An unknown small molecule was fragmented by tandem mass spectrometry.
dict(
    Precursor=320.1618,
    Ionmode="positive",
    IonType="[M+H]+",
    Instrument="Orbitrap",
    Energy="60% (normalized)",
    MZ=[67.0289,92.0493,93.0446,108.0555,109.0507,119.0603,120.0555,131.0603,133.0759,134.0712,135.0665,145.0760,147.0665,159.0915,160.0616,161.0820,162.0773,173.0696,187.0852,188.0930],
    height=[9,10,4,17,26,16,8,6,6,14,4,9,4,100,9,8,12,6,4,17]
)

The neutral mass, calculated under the [M+H]+ assumption, is 320.1618 - 1.0073 = 319.1545 Da.
With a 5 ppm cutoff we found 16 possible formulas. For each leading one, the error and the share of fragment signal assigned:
C17H17N7 -0.1 ppm, 100%
C9H21N9O2S +2.0 ppm, 39%
C14H18FN7O -3.6 ppm, 100%
C16H21N3O4 +4.1 ppm, 69%
Parsimony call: C17H17N7 (-0.1 ppm, RDBE 13) beats C14H18FN7O, which covers the fragments equally but needs more heteroatom kinds.
Fragment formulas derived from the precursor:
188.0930 C9H10N5+, loss of C8H8N2
162.0773 C7H8N5+, loss of C10H10N2
161.0820 C8H9N4+, loss of C9H9N3
160.0616 C7H6N5+, loss of C10H12N2
159.0915 C10H11N2+, loss of C7H7N5
145.0760 C9H9N2+, loss of C8H9N5
119.0603 C7H7N2+, loss of C10H11N5
Substructure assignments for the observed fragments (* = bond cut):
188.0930 *C1CN(c2cc(C)nc3ncnn23)C1
145.0760 *C(*)n1c(C)nc2ccccc21
119.0603 *c1nc2ccccc2n1*
Result: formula C17H17N7, SMILES Cc1cc(N2CC(n3c(C)nc4ccccc43)C2)n2ncnc2n1
